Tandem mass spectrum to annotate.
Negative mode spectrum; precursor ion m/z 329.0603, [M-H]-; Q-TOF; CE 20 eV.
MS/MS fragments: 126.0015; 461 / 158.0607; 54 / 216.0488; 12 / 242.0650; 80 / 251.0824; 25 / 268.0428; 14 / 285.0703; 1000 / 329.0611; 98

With [M-H]- as the ion type, we get M = 329.0603 + 1.0073 = 330.0676.
94 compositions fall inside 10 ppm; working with C16H14N2O4S (+0.4 ppm; RDBE 11).
Assign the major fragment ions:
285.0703 C15H13N2O2S-, loss of carbon dioxide (CO2)
242.0650 C14H12NOS-, loss of C2HNO3
158.0607 C10H8NO-, loss of C6H5NO3S
126.0015 C5H4NOS-, loss of C11H9NO3
Assign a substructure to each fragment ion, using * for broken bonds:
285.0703 *C1Cc2ccccc2CN1C(=O)c1ccc(C(N)=O)s1
242.0650 *c1ccc(C(=O)N2Cc3ccccc3CC2*)s1
126.0015 *c1ccc(C(N)=O)s1
Confirmed: NC(=O)c1ccc(C(=O)N2Cc3ccccc3CC2C(=O)O)s1 (C16H14N2O4S).
